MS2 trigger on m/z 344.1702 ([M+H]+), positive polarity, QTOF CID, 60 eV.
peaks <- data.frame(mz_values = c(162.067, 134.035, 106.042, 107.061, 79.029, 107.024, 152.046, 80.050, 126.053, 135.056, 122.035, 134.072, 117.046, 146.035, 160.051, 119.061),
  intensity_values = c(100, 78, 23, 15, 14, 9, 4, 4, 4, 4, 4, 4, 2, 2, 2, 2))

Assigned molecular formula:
C15H20F3N5O
Which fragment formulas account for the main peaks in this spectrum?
162.067 C8H8N3O+, 134.035 C6H4N3O+, 107.024 C5H3N2O+, 80.050 C5H6N+, 79.029 C4H3N2+
How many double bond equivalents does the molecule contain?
7
Annotated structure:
CC1CN(C(=O)Nc2cnc(C3CC3)nc2)CCN1CC(F)(F)F
Assigned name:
N-(2-cyclopropylpyrimidin-5-yl)-3-methyl-4-(2,2,2-trifluoroethyl)piperazine-1-carboxamide
